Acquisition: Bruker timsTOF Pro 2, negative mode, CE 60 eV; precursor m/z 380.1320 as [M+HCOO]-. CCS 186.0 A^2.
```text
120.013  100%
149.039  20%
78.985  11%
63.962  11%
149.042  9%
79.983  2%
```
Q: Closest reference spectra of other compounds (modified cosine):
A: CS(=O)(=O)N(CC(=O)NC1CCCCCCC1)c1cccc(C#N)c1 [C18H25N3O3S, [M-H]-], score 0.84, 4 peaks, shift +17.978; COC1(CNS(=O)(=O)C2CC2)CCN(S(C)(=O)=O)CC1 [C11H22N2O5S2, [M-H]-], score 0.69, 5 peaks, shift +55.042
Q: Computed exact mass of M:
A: 335.1337
Q: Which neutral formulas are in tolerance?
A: C13H25N3O3S2 (+0.2 ppm), C10H21ClF3N5O2 (+0.6 ppm), C13H17N7O4 (-1.2 ppm); 50 CHNOPSFCl formulas within 10 ppm
Q: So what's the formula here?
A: C13H25N3O3S2
Q: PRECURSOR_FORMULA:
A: C14H26N3O5S2-
Q: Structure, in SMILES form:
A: O=C(NCCS(=O)(=O)N1CCSCC1)NC1CCCCC1
Q: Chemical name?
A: 1-cyclohexyl-3-[2-(thiomorpholine-4-sulfonyl)ethyl]urea
